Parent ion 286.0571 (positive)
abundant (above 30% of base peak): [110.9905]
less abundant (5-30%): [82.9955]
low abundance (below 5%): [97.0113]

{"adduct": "[M+H]+", "neutral_mass": "285.0493", "formula": "C12H15NO3S2", "smiles": "C=CCN(C(=O)c1ccsc1)C1CCS(=O)(=O)C1", "instrument": "Bruker timsTOF Pro 2", "collision_energy": "60 eV", "ccs": "159.2"}
